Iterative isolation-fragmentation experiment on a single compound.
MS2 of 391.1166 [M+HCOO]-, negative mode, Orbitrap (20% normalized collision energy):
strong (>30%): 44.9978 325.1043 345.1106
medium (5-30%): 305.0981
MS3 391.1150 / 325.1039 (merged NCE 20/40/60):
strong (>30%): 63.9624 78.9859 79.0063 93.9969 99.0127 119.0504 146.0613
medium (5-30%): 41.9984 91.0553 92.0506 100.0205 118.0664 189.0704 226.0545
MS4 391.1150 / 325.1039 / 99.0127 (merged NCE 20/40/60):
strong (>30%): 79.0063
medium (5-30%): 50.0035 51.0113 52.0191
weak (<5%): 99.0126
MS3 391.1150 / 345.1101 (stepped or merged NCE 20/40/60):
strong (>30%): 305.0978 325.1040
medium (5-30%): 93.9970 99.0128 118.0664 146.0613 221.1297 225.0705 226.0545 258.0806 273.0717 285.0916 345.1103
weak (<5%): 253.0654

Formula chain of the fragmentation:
C13H22F3N2O6S-, minus CH3FO2 gives C12H19F2N2O4S-
C13H22F3N2O6S-, minus CH2O2 gives C12H20F3N2O4S-
Molecular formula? C12H21F3N2O4S
Putative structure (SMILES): COC1(CNC(=O)CCC(F)(F)F)CCN(S(C)(=O)=O)CC1
